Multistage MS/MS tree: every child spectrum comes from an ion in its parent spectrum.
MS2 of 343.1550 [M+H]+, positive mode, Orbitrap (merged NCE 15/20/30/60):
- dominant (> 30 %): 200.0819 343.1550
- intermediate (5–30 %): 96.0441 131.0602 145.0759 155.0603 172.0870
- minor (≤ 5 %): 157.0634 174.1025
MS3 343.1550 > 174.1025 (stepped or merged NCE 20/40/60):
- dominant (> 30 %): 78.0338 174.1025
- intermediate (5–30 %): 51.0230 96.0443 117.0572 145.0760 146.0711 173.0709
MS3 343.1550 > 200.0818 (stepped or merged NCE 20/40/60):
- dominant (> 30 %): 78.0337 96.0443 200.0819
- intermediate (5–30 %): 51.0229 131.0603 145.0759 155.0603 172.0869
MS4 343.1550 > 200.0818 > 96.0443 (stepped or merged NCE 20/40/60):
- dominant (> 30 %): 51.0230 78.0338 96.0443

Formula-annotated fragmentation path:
C21H19N4O+ -(C11H7NO)-> C10H12N3+
C21H19N4O+ -(C10H9N)-> C11H10N3O+
Question: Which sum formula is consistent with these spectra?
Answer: C21H18N4O
Question: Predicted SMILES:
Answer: CCc1c(C(=O)Nc2cccc3ccccc23)cnn1-c1ccccn1
Question: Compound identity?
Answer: 5-ethyl-N-(1-naphthyl)-1-(2-pyridinyl)-1H-pyrazole-4-carboxamide
